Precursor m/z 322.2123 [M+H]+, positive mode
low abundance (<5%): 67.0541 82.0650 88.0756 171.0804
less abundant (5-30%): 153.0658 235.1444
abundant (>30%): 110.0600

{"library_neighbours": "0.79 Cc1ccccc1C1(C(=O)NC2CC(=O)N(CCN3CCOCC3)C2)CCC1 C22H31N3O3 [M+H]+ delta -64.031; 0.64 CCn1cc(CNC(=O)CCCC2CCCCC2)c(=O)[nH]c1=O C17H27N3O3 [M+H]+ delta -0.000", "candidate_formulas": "C15H29F2N3S (0.0 ppm), C17H27N3O3 (-0.7 ppm), C12H28ClN7O (+2.0 ppm), C11H28N7O2P (+2.5 ppm), C10H27N9OS (-2.8 ppm); 8 CHNOPSFCl formulas within 5 ppm", "formula": "C17H27N3O3", "fragments": "235.1444 C13H19N2O2+, 153.0658 C7H9N2O2+, 110.0600 C6H8NO+, 67.0541 C5H7+", "smiles": "O=C(NCC(c1ccco1)N1CCOCC1)NC1CCCCC1", "instrument": "Orbitrap ID-X", "collision_energy": "NCE 30"}
